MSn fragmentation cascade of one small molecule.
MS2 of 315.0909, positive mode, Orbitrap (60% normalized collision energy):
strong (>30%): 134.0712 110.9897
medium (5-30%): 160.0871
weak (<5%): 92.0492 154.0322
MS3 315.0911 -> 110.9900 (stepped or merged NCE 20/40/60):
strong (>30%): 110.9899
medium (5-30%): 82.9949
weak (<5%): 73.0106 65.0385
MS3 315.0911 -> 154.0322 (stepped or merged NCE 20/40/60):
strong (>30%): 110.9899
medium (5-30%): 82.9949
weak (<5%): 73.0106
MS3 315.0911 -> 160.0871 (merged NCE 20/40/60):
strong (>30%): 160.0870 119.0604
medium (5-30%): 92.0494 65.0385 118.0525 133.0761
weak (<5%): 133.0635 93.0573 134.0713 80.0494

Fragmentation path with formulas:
C15H15N4O2S+ -(C10H12N4O)-> C5H3OS+
C15H15N4O2S+ -(C8H7N3O)-> C7H8NOS+
C15H15N4O2S+ -(C6H5NO2S)-> C9H10N3+
Question: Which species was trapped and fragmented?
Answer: [M+H]+
Question: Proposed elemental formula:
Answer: C15H14N4O2S
Question: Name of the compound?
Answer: N-(1H-1,3-BENZODIAZOL-2-YL)-2-[(THIOPHEN-3-YL)FORMAMIDO]PROPANAMIDE
Question: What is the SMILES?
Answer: CC(NC(=O)c1ccsc1)C(=O)Nc1nc2ccccc2[nH]1
